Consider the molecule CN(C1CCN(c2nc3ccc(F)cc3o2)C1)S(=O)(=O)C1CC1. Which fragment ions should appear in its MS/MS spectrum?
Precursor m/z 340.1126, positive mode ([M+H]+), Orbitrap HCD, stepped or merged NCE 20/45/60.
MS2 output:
68.0492 6,
70.0649 28,
110.0837 4,
138.0348 5,
163.0427 3,
165.0458 12,
166.0537 14,
189.0459 6,
204.0694 8,
205.0772 25,
207.0804 3,
220.0881 3,
235.1116 3,
340.1125 100
